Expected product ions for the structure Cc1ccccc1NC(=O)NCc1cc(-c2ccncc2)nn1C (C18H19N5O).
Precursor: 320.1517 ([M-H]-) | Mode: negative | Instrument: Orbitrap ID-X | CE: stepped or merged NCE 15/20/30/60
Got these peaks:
BIG PEAKS [> 30 %]: 106.066 [C7H8N-] / 320.151 [C18H18N5O-]. MID-SIZE PEAKS [5–30 %]: 54.034 / 158.072 [C9H8N3-] / 213.077 [C11H9N4O-]. SMALL PEAKS [≤ 5 %]: 103.030 [C6H3N2-].
